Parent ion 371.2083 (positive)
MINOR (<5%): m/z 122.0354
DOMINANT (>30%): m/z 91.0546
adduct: [M+H]+
candidate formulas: C12H28ClFN8O2 (+0.7 ppm), C20H26N4O3 (+1.4 ppm), C13H31N4O6P (+7.8 ppm), C18H25F3N4O (+8.0 ppm); 57 CHNOPSFCl formulas within 10 ppm
formula: C20H26N4O3
precursor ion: C20H27N4O3+
fragments: 91.0546 C7H7+
diagnostic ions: 91.0546 = benzyl/tropylium
rdbe: 10
groups: urea; benzene ring; morpholine; pyrazole
smiles: CC1CN(C(=O)Nc2cnn(Cc3ccccc3)c2)CC2(CCOCC2)O1
name: N-(1-benzyl-1H-pyrazol-4-yl)-2-methyl-1,9-dioxa-4-azaspiro[5.5]undecane-4-carboxamide
instrument: Bruker timsTOF Pro 2
collision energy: 60 eV
ccs: 199.9
